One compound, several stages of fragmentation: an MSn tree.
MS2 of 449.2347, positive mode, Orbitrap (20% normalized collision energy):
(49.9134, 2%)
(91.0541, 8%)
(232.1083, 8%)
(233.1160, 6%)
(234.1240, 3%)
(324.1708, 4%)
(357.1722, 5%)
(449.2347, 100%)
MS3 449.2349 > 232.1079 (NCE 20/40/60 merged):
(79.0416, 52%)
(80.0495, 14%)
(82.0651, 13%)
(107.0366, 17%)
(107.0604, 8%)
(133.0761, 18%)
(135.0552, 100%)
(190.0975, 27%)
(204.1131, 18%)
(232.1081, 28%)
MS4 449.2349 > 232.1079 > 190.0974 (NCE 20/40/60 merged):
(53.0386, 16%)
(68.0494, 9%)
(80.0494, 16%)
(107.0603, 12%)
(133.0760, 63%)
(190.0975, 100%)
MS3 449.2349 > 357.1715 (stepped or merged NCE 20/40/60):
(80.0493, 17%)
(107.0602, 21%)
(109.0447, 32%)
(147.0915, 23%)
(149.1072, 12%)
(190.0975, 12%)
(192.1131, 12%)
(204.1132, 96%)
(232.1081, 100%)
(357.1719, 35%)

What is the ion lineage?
C26H30FN4O2+ -(C14H16FN)-> C12H14N3O2+ -(C2H2O)-> C10H12N3O+
C26H30FN4O2+ -(C4H9FO)-> C22H21N4O+
{"adduct": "[M+H]+", "formula": "C26H29FN4O2", "smiles": "c1cc(F)ccc1CNC(=O)Cn1c(C(C)C)nc2c(c1=O)CCN(Cc1ccccc1)C2"}
